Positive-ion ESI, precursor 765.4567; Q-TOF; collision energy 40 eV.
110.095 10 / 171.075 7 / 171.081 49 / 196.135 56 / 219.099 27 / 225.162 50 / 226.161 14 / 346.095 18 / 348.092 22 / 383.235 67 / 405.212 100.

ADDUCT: [2M+H]+
FORMULA: C23H30N2O3
PRECURSOR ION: C46H61N4O6+
FRAGMENTS: 383.235 C23H31N2O3+; 225.162 C12H21N2O2+; 196.135 C11H18NO2+; 171.081 C12H11O+; 110.095 C7H12N+
SMILES: COc1ccc2ccccc2c1CNC(=O)N1CCC(C2CCCCO2)CC1
NAME: N-[(2-methoxynaphthalen-1-yl)methyl]-4-(oxan-2-yl)piperidine-1-carboxamide
